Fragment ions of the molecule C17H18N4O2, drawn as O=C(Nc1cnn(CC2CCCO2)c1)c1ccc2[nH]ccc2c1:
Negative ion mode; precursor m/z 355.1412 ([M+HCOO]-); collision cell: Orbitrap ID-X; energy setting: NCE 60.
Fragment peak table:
44.9977	83
116.0499	999	C8H6N-
309.1342	26	C17H17N4O2-
